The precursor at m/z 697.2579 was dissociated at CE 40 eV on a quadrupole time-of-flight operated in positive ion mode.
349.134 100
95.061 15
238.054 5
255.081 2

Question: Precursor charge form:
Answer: [2M+H]+
Question: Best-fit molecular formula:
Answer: C16H20N4O3S
Question: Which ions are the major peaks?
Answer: 95.061 C5H7N2+
Question: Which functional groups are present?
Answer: amide, sulfonamide, benzene ring, imidazole
Question: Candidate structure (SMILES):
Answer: Cc1ccc(S(=O)(=O)NC2CC2)cc1C(=O)NC(C)c1ncc[nH]1
